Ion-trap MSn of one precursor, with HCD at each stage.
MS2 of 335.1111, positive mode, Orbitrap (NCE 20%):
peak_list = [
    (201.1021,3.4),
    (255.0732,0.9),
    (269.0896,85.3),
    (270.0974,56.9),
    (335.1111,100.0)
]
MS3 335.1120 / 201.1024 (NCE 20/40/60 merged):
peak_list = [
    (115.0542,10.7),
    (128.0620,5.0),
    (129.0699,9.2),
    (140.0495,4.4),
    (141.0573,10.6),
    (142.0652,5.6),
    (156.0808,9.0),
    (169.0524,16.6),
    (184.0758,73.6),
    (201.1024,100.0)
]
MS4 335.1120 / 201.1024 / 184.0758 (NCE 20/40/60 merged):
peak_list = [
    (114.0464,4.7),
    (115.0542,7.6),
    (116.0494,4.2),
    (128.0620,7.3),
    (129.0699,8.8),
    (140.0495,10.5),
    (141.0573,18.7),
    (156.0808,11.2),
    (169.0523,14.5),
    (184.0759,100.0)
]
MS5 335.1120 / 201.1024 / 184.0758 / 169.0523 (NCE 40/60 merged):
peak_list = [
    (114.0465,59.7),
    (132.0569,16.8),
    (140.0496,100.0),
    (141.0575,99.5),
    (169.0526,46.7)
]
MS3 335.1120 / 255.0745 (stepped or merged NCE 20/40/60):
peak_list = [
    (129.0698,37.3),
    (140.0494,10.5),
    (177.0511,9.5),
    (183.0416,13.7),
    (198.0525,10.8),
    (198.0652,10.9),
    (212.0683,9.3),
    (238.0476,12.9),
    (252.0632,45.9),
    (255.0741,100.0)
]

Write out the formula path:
C16H14F3N4O+, minus C4HF3N2 gives C12H13N2O+, minus H3N gives C12H10NO+, minus CH3 gives C11H7NO+
C16H14F3N4O+, minus C4H4N2 gives C12H10F3N2O+
What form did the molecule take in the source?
[M+H]+
Elemental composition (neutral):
C16H13F3N4O
SMILES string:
FC(F)(F)c1ccc(C2C(C#N)=C(N)Oc3c2c(C)nn3C)cc1
Structure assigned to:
BQU57
